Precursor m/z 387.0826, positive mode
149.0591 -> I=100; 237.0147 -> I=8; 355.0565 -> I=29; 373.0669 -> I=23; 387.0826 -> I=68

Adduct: [M+H]+
Formula: C19H18N2O3S2
Fragments: 373.0669 C18H17N2O3S2+; 355.0565 C18H15N2O2S2+; 237.0147 C10H9N2OS2+; 149.0591 C9H9O2+
Smiles: COC(=O)c1ccc(CSc2nc3sc4c(c3c(=O)n2C)CCC4)cc1
Instrument: Orbitrap ID-X
Collision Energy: 20% (normalized)
